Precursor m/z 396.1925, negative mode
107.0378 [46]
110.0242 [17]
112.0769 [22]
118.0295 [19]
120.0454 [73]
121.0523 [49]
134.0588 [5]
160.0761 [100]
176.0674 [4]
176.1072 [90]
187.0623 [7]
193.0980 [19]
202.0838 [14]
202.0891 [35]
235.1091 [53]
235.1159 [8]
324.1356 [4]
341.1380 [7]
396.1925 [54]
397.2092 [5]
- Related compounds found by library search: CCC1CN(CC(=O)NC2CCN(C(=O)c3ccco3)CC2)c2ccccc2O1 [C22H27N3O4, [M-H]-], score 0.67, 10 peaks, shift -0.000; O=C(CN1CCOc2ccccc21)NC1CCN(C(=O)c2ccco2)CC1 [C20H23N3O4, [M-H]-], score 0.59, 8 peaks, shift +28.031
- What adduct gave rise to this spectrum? [M-H]-
- exact_mass_neutral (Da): 397.2002
- Formula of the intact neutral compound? C22H27N3O4
- Assign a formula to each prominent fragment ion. 235.1091 C12H15N2O3-; 202.0891 C12H12NO2-; 193.0980 C10H13N2O2-; 176.1072 C11H14NO-; 160.0761 C10H10NO-; 120.0454 C7H6NO-; 112.0769 C6H10NO-; 107.0378 C6H5NO-
- Resolved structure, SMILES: c1ccc2c(c1)OC(C)(C)CN2CC(=O)NC1CCN(C(=O)c2ccco2)CC1
- Instrument: Bruker timsTOF Pro 2
- Which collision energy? 40 eV
- CCS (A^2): 204.0
